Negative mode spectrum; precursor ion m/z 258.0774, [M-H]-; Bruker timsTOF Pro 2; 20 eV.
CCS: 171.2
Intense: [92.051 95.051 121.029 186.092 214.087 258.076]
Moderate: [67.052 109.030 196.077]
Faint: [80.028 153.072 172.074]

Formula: C14H13NO4
Groups: carboxylic acid; amide; benzene ring; furan
Smiles: Cc1cc(C)c(C(=O)Nc2cccc(C(=O)O)c2)o1
Name: 3-(3,5-dimethylfuran-2-amido)benzoic acid
